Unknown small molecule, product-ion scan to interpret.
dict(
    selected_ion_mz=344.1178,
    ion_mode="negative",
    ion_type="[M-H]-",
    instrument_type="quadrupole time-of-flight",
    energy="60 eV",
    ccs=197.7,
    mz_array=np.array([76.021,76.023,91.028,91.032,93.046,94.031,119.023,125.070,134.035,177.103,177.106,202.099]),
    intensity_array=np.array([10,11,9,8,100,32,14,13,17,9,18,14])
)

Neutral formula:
C18H20ClN3O2
Q: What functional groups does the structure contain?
amide, benzene ring, pyridine, aryl chloride
Which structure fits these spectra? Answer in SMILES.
CC(C)(C)C(=O)Nc1ccc(C(=O)NCc2ccc(Cl)cc2)cn1
